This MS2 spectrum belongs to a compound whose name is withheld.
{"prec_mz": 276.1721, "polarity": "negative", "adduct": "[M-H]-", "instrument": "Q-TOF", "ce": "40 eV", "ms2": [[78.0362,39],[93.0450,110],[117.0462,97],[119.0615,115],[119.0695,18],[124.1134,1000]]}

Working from [M-H]-: M = 276.1721 + 1.0073 = 277.1794 Da.
Tolerance 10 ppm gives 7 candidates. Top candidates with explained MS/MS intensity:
C15H23N3O2 +1.3 ppm, 100%
C13H28NO3P -4.7 ppm, 96%
C14H28ClNO2 -5.3 ppm, 88%
Looks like C15H23N3O2 is the answer: fragments fit, +1.3 ppm, RDBE 6.
Consistent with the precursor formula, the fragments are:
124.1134 C8H14N-, loss of C7H8N2O2
119.0615 C7H7N2-, loss of C8H15NO2
93.0450 C5H5N2-, loss of C10H17NO2
78.0362 C5H4N-, loss of C10H18N2O2
Verdict: COCCN(C(=O)Nc1cccnc1)C1CCCC1C (formula C15H23N3O2).
